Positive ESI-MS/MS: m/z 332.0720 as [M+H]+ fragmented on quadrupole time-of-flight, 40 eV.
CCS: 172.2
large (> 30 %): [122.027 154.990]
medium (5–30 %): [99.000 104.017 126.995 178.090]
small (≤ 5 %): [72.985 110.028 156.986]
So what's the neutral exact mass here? 331.0645. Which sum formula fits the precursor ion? C14H19ClNO4S+. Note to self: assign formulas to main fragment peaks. 178.090 C7H16NO2S+, 154.990 C7H4ClO2+, 126.995 C6H4ClO+, 122.027 C3H8NO2S+, 104.017 C3H6NOS+, 99.000 C5H4Cl+. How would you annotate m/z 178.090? C7H16NO2S+. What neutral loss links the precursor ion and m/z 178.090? C7H3ClO2. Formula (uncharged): C14H18ClNO4S. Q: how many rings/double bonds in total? 6. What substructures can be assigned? amide; phenol; benzene ring; aryl chloride. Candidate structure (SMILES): N1(C(=O)c2cc(Cl)ccc2O)CCC(C)(C)S(=O)(=O)CC1.
